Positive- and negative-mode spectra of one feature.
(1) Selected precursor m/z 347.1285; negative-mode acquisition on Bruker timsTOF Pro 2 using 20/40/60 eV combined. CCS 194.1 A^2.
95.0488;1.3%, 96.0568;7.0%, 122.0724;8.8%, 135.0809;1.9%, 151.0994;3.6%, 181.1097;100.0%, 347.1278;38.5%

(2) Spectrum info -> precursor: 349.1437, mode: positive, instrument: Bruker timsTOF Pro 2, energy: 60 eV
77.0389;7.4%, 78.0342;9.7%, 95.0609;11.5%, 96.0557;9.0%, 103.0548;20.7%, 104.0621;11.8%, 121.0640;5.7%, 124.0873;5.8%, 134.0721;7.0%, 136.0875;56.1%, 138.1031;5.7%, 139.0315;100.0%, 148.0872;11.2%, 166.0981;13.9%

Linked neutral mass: 348.1358 from 347.1285 as [M-H]-, 348.1364 from 349.1437 as [M+H]+
FORMULA: C17H21ClN4O2
FRAGMENTS: from the [M-H]- precursor, 181.1097 C8H13N4O-, 151.0994 C7H11N4-, 122.0724 C6H8N3-, 96.0568 C4H6N3-
SMILES: Cc1ccc(CC(=O)NCC2CCOC2c2nnc(C)[nH]2)c(Cl)c1
NAME: 2-(2-chloro-4-methylphenyl)-N-{[(2S,3S)-2-(5-methyl-4H-1,2,4-triazol-3-yl)oxolan-3-yl]methyl}acetamide
